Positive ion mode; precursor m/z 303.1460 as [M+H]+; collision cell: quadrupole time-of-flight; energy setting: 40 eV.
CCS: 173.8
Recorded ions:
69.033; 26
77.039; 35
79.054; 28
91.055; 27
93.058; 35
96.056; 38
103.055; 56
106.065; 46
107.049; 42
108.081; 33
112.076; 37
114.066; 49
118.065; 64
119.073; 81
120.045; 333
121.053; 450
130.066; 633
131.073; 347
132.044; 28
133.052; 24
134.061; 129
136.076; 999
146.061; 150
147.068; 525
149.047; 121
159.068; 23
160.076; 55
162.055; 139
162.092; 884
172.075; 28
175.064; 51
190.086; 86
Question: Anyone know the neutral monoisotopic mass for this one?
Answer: 302.1379
Question: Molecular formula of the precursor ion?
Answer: C15H19N4O3+
Question: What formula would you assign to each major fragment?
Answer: 162.092 C10H12NO+; 147.068 C7H7N4+; 136.076 C8H10NO+; 130.066 C9H8N+; 121.053 C5H5N4+
Question: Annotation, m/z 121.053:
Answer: C5H5N4+
Question: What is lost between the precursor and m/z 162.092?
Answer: C5H7N3O2
Question: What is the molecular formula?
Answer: C15H18N4O3
Question: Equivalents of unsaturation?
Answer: 9
Question: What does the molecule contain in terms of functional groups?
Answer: lactam; alcohol; methoxy; benzene ring
Question: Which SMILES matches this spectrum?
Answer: COc1ccccc1N1CCC(n2cc(CCO)nn2)C1=O
